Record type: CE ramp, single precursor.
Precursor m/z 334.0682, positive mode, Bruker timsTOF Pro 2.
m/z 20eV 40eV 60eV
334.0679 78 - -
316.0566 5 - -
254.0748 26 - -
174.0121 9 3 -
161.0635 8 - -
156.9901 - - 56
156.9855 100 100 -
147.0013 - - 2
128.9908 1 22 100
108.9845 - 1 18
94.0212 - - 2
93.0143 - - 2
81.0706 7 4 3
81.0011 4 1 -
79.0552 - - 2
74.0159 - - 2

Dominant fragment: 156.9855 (C7H3ClFO+) at low energy, 128.9908 (C6H3ClF+) at high energy.
{"adduct": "[M+H]+", "fragments": "254.0748 C13H14ClFNO+, 156.9855 C7H3ClFO+, 128.9908 C6H3ClF+", "formula": "C14H17ClFNO3S", "smiles": "c1(F)cc(C(=O)NC2CCCCC2S(C)(=O)=O)ccc1Cl"}
